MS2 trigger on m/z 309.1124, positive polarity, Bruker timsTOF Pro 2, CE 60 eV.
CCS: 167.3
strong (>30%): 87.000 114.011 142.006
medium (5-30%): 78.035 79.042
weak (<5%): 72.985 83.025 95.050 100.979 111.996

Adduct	[M+H]+
Neutral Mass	308.1040
Precursor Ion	C14H18ClN4O2+
Fragments	142.006 C6H5ClNO+, 114.011 C5H5ClN+, 78.035 C5H4N+
Formula	C14H17ClN4O2
Smiles	O=C(c1cc(Cl)cn1C)N1CCCC(c2nc(C)no2)C1
Name	1-(4-chloro-1-methyl-1H-pyrrole-2-carbonyl)-3-(3-methyl-1,2,4-oxadiazol-5-yl)piperidine
